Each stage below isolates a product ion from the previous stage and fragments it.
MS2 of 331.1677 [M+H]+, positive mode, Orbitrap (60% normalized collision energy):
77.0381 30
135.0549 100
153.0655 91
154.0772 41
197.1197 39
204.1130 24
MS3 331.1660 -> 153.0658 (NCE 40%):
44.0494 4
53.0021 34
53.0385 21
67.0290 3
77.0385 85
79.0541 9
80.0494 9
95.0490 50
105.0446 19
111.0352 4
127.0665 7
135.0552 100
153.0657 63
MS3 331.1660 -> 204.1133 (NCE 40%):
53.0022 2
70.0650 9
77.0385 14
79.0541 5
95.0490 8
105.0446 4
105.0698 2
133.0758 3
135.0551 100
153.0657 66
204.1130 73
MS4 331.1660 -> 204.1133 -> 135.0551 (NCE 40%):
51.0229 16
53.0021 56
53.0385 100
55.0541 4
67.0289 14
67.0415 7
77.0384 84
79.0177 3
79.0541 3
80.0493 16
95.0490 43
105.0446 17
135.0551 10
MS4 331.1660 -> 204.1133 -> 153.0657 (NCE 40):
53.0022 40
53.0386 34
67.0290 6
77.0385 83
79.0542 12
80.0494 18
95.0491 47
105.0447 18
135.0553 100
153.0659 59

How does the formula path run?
C16H20FN6O+ -(C5H6FN3)-> C11H14N3O+ -(C4H7N)-> C7H7N2O+
1. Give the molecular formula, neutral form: C16H19FN6O
2. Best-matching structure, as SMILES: c1(N2CCN(C(=O)c3cc(C4CC4)[nH]n3)CC2)ncnc(C)c1F
